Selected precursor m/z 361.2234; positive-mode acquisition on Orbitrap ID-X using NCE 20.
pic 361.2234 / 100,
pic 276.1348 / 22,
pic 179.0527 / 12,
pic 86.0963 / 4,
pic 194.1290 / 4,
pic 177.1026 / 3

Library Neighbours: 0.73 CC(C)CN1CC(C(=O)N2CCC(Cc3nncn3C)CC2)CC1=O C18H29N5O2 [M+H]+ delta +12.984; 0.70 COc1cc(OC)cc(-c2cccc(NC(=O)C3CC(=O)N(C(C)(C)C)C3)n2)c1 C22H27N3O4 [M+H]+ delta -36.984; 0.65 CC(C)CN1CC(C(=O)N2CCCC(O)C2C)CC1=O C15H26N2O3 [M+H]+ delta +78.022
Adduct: [M+H]+
Candidate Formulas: C19H28N4O3 (0.0 ppm), C16H32ClF3N2O (+1.7 ppm), C17H33N2O4P (-4.6 ppm); 17 CHNOPSFCl formulas within 5 ppm
Formula: C19H28N4O3
Fragments: 276.1348 C14H18N3O3+; 194.1290 C10H16N3O+; 177.1026 C10H13N2O+; 86.0963 C5H12N+
Smiles: COc1ccnc(N2CCN(C(=O)C3CC(=O)N(CC(C)C)C3)CC2)c1
